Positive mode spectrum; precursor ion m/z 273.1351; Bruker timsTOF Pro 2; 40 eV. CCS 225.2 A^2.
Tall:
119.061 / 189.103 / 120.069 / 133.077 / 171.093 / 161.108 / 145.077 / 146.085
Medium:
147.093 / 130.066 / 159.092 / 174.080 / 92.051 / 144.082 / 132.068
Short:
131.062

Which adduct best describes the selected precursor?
[M+H]+
Give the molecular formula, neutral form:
C14H16N4O2
Report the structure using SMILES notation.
Cc1noc(CNc2ccccc2N2CCCC2=O)n1
